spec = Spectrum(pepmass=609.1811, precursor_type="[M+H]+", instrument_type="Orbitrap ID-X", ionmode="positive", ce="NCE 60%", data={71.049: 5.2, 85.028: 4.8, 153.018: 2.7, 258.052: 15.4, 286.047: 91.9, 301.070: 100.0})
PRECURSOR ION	C28H33O15+
FRAGMENTS	301.070 C16H13O6+, 286.047 C15H10O6+, 258.052 C14H10O5+
DIAGNOSTIC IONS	153.018 = flavonoid A-ring RDA ion (1,3A+)
FORMULA	C28H32O15
RDBE	13
GROUPS	phenol, alcohol, methoxy, glycoside, benzene ring
SMILES	COc1ccc(-c2cc(=O)c3c(O)cc(OC4OC(COC5OC(C)C(O)C(O)C5O)C(O)C(O)C4O)cc3o2)cc1O
NAME	diosmin
REPORTED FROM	Citrus reticulata, Citrus deliciosa, Pratia nummularia and others
